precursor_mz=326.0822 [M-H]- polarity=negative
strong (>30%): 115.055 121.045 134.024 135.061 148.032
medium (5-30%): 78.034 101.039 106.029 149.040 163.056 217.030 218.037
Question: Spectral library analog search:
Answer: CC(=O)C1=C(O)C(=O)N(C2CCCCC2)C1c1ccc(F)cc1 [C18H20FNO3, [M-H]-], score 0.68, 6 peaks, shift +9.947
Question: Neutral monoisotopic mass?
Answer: 327.0907
Question: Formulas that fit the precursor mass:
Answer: C15H19Cl2N3O (-3.2 ppm), C18H14FNO4 (-3.7 ppm), C16H13F4NO2 (+3.8 ppm); 35 CHNOPSFCl formulas within 5 ppm
Question: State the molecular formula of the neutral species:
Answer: C18H14FNO4
Question: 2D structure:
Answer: CC(=O)C1=C(O)C(=O)N(c2ccc(O)cc2)C1c1cccc(F)c1
Question: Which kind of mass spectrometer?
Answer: Orbitrap ID-X
Question: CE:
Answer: NCE 60
